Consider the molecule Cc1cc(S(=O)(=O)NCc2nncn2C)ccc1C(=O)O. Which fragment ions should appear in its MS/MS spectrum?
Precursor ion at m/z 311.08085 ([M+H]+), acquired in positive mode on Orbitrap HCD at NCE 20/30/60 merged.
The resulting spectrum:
strong (>30%): 311.08080 [C12H15N4O4S+] 96.05554 [C4H6N3+] 146.05999 84.05552 [C3H6N3+] 229.10843 79.05409 [C6H7+]
medium (5-30%): 293.07042 [C12H13N4O3S+] 111.06645 [C4H7N4+] 135.04407 [C8H7O2+] 42.03383 69.04460 95.04904 [C6H7O+]
